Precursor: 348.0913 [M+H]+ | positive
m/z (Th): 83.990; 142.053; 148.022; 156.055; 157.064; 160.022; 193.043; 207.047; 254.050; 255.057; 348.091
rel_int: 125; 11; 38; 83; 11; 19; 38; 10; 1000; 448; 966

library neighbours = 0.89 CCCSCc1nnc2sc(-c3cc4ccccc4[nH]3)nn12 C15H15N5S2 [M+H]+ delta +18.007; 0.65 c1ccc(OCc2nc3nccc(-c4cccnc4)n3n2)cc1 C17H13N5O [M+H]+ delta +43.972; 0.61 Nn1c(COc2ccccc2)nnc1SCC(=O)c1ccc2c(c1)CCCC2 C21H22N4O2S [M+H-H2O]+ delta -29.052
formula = C18H13N5OS
fragments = 254.050 C12H8N5S+
smiles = c1ccc2cc(-c3nn4c(COc5ccccc5)nnc4s3)[nH]c2c1
instrument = Orbitrap ID-X
collision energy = NCE 20%
